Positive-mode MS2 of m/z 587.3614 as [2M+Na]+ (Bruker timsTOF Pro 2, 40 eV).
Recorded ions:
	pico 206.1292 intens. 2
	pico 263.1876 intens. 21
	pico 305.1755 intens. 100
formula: C14H23FN4O
smiles: COCc1nc(C)cc(N2CCN(CCCF)CC2)n1
